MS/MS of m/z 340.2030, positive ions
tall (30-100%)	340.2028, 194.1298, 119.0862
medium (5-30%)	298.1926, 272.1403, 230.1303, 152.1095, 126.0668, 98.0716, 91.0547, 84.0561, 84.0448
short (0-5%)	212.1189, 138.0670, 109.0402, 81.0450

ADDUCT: [M+H]+
FORMULA: C20H25N3O2
DIAGNOSTIC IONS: 91.0547 = benzyl/tropylium
RDBE: 10
SMILES: Cc1ccc(C)c(Cc2nc(C3CC(=O)N(CC4CCC4)C3)no2)c1
INSTRUMENT: Bruker timsTOF Pro 2
COLLISION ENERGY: stepped 20/40/60 eV
CCS: 184.9
